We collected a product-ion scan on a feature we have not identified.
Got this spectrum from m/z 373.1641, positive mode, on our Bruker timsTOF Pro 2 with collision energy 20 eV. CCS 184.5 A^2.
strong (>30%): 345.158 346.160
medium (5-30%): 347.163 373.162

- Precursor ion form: [M+Na]+
- Mass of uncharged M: 350.1743
- Annotated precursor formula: C20H22N4NaO2+
- Main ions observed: 345.158 C20H22N2NaO2+
- formula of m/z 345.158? C20H22N2NaO2+
- What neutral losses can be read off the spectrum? N2 (nitrogen) to 345.158
- So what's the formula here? C20H22N4O2
- Degrees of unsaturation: 12
- Substructures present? amide; benzene ring; piperidine; alkyne
- Propose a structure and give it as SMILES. C#CCCC1(CCC(=O)N2CCCCC2c2nc3ccccc3o2)N=N1
